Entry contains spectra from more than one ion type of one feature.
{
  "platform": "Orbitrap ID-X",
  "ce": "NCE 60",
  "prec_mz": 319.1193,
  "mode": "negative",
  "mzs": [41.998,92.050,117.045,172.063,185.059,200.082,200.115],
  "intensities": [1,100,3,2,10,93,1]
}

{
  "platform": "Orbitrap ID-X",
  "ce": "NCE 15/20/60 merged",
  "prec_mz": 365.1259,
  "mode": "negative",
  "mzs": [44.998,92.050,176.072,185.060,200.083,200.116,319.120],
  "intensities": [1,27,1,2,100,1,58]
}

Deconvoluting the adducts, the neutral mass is 320.1266 from 319.1193 as [M-H]-; 320.1277 from 365.1259 as [M+HCOO]-.
Molecular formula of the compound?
C18H16N4O2
Formula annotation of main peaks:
from the [M+HCOO]- precursor, 319.120 C18H15N4O2-; 200.083 C11H10N3O-; 92.050 C6H6N-
Identify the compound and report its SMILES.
c1(-c2ccc(=O)n(C)n2)cccc(NC(=O)Nc2ccccc2)c1
